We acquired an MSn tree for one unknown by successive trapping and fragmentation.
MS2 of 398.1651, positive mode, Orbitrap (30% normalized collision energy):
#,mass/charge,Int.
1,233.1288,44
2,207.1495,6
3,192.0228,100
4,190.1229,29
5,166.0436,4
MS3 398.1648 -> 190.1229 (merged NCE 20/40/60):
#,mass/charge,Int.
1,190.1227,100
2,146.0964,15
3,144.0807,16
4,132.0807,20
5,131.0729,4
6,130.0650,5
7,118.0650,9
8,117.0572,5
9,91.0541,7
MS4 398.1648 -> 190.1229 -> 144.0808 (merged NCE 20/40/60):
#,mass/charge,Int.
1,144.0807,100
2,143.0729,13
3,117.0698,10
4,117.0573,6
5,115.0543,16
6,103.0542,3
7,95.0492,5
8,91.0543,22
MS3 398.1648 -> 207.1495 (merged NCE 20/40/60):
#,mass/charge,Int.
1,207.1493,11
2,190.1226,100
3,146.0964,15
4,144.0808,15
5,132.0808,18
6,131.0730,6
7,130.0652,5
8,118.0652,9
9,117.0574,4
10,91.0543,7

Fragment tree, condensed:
C20H24N5O2S+ -(C8H8N4OS)-> C12H16NO+ -(C2H6O)-> C10H10N+
C20H24N5O2S+ -(C8H5N3OS)-> C12H19N2O+
Adduct	[M+H]+
Formula	C20H23N5O2S
Smiles	N(C)c1c(C(=O)NCCc2ccccc2N2CCOCC2)sc2nccnc12
